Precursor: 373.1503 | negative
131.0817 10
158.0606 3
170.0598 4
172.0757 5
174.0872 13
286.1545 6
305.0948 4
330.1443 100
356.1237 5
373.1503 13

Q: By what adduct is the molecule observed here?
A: [M-H]-
Q: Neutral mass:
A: 374.1590
Q: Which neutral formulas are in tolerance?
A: C13H31ClN4O2S2 (-0.3 ppm), C16H30ClF2O3P (-3.6 ppm), C18H22N4O5 (-3.9 ppm); 47 CHNOPSFCl formulas within 5 ppm
Q: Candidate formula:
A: C18H22N4O5
Q: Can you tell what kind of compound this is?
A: Amino acids, peptides, and analogues
Q: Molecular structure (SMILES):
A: c1(C(C)=O)cn(CC(=O)NC(CCCNC(N)=O)C(=O)O)c2ccccc12
Q: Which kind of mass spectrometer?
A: Orbitrap ID-X
Q: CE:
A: NCE 20
